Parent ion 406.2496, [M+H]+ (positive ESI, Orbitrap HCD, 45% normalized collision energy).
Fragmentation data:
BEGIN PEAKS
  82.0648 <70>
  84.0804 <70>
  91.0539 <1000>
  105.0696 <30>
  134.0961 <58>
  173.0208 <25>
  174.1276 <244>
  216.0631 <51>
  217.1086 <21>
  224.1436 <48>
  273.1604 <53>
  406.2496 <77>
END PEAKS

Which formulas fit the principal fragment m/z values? 174.1276 C12H16N+, 91.0539 C7H7+, 84.0804 C5H10N+. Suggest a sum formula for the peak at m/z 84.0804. C5H10N+. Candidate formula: C25H31N3O2. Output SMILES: c1ccccc1CCN1CC(C(=O)NC2CCN(Cc3ccccc3)CC2)CC1=O. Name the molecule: N-(1-BENZYLPIPERIDIN-4-YL)-5-OXO-1-(2-PHENYLETHYL)PYRROLIDINE-3-CARBOXAMIDE.
